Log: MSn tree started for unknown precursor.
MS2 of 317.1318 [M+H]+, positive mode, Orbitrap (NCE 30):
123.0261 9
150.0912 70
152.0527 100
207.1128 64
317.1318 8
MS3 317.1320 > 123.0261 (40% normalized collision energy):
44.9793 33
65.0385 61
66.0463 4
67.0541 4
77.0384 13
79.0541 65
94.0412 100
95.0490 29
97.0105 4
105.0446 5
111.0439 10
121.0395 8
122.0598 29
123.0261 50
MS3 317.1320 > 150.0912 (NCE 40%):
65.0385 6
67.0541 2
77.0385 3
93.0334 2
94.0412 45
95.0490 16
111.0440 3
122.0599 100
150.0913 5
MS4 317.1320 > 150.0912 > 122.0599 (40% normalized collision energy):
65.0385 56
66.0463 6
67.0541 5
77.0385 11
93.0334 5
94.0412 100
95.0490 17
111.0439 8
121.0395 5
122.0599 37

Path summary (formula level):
C17H21N2O2S+ -(C10H14N2O2)-> C7H7S+
C17H21N2O2S+ -(C8H9NOS)-> C9H12NO+ -(C2H4)-> C7H8NO+
Q: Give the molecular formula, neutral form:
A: C17H20N2O2S
Q: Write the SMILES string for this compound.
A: CCOc1ccc(NC(=O)CN2CCc3sccc3C2)cc1
Q: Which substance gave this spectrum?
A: N-(4-ethoxyphenyl)-2-{4H,5H,6H,7H-thieno[3,2-c]pyridin-5-yl}acetamide
